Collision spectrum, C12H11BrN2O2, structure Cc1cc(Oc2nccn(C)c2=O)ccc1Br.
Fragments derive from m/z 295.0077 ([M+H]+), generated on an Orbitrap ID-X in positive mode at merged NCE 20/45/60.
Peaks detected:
moderate, 5-30% at m/z 42.034	89.039	127.050	145.076	168.965	187.087	201.066	216.089.
major, above 30% of base peak at m/z 90.046	159.092	188.094	295.008.
